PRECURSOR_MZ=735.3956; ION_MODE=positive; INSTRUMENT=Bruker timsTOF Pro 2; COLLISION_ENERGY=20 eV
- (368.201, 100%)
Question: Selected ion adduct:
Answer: [2M+H]+
Question: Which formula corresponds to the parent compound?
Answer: C18H29N3O3S
